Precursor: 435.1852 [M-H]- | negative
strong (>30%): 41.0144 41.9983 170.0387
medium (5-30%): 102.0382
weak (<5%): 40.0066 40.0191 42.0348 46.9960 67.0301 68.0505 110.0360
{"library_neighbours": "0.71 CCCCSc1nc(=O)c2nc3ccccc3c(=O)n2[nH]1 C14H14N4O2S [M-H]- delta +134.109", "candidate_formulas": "C24H28N4O2S (-1.9 ppm), C18H33ClF4N2OS (-3.1 ppm), C12H31F2N8O3PS (-4.8 ppm); 86 CHNOPSFCl formulas within 5 ppm", "formula": "C24H28N4O2S", "diagnostic_ions": "41.9983 = cyanate", "rdbe": "13", "groups": "amide; thioether; benzene ring", "smiles": "CC(C)c1ccc(C(=O)NC(Cc2ccccc2)c2nnc(N3CCSCC3)o2)cc1", "instrument": "Orbitrap ID-X, MSn scans merged into one pseudo-MS2", "collision_energy": "stepped or merged NCE 20/30/40/60"}
